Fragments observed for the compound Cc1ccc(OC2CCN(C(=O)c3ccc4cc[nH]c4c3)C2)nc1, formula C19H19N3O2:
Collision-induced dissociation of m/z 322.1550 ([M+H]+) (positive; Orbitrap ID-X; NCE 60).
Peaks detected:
96.0446[4] = C5H6NO+
110.0604[3] = C6H8NO+
116.0499[11] = C8H6N+
134.0606[11] = C8H8NO+
144.0450[100] = C9H6NO+
144.0557[14]
